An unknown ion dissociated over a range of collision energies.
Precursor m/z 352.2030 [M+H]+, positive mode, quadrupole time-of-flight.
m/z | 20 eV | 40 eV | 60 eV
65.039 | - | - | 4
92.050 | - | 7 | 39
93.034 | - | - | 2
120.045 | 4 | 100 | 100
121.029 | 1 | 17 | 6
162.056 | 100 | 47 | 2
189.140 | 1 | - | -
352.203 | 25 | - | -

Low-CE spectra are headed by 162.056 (C9H8NO2+); high-CE spectra are headed by 120.045 (C7H6NO+).
{"formula": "C21H25N3O2", "smiles": "CC(=O)Nc1ccc(C(=O)N2CCN(c3cccc(C)c3C)CC2)cc1"}
